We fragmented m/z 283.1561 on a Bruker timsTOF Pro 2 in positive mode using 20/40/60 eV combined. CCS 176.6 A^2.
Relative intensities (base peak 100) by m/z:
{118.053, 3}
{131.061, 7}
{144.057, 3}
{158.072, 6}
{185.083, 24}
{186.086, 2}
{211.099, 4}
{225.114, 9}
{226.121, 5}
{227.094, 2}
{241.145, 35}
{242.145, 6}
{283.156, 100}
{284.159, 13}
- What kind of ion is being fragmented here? [M+H]+
- Give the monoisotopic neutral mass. 282.1481
- Possible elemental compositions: C13H27FOS2 (+0.3 ppm), C13H19FN4O2 (-1.3 ppm), C16H18N4O (+2.7 ppm), C16H26S2 (+4.4 ppm), C15H22O5 (+7.4 ppm); 19 CHNOPSFCl formulas within 10 ppm
- Proposed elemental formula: C16H18N4O
- Major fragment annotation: 241.145 C14H17N4+; 225.114 C13H13N4+; 185.083 C10H9N4+; 144.057 C8H6N3+
- Top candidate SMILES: CC(=O)Nc1cc(C(C)(C)C)nn1-c1ccc(C#N)cc1
- What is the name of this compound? N-[3-tert-butyl-1-(4-cyanophenyl)-1H-pyrazol-5-yl]acetamide
